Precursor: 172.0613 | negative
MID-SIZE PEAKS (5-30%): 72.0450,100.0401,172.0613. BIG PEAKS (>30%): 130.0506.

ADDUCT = [M-H]-
FORMULA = C7H11NO4
FRAGMENTS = 130.0506 C5H8NO3-, 100.0401 C4H6NO2-, 72.0450 C3H6NO-
NEUTRAL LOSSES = C2H2O (ketene) to 130.0506
SMILES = CC(=O)N1CC(O)CC1C(=O)O
INSTRUMENT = Orbitrap ID-X
COLLISION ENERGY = NCE 20%
